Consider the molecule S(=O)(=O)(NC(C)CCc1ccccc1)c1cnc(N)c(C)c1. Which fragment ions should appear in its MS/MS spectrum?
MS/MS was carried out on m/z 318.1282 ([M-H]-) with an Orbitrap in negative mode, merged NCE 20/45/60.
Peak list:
{"mz": [63.962,64.970,79.981,107.061,122.072,124.076,171.023,186.034,318.128],
 "y": [0.12,0.04,0.06,0.15,0.03,0.09,0.11,0.60,1.00],
 "annotation": ["O2S-","HO2S-","H2NO2S-","C6H7N2-","","","C6H7N2O2S-","C6H8N3O2S-","C16H20N3O2S-"]}
